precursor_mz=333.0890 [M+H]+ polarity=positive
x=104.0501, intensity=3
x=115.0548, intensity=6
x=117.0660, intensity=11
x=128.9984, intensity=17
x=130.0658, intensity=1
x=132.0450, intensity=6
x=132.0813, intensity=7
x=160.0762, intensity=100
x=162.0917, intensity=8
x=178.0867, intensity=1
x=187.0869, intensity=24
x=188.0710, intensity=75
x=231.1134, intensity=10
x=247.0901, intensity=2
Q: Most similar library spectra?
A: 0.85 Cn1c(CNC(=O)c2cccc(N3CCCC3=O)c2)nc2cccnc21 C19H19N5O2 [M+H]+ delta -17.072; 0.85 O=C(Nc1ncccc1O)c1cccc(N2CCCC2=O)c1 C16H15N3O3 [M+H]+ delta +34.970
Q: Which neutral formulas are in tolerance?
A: C17H17O5P (+1.1 ppm), C13H18Cl2N4O2 (+3.1 ppm), C14H15F3N2O2S (+3.3 ppm), C11H13F5N2O4 (+6.6 ppm); 91 CHNOPSFCl formulas within 10 ppm
Q: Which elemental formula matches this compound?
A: C14H15F3N2O2S
Q: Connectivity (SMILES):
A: O=C(NCCSC(F)(F)F)c1cccc(N2CCCC2=O)c1
Q: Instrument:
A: Bruker timsTOF Pro 2
Q: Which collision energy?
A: 40 eV
